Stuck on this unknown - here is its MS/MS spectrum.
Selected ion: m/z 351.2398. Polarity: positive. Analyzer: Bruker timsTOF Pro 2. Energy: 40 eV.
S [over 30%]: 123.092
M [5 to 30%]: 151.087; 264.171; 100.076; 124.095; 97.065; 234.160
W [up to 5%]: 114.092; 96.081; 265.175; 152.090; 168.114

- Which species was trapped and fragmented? [M+H]+
- Monoisotopic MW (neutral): 350.2318
- Calculated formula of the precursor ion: C18H31N4O3+
- Give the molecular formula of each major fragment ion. 264.171 C14H22N3O2+; 151.087 C8H11N2O+; 123.092 C7H11N2+
- Which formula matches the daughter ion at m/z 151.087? C8H11N2O+
- Which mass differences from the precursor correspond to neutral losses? C4H9NO (morpholine) to 264.171
- Peaks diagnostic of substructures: 100.076 = methylene-morpholinium
- Which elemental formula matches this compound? C18H30N4O3
- how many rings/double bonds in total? 6
- Can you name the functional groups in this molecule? amide; tertiary amine; morpholine; pyrazole
- Compound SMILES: Cc1nn(C)c(C)c1CC(=O)NCC(C1CCOC1)N1CCOCC1
